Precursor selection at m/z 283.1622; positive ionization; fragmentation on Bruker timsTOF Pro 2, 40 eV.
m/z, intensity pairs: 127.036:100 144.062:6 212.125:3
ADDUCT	[M+H]+
FORMULA	C15H20F2N2O
NAME	N-cyclopentyl-N-[(2,5-difluorophenyl)methyl]-2-(methylamino)acetamide
SMILES	c1(F)ccc(F)c(CN(C(=O)CNC)C2CCCC2)c1
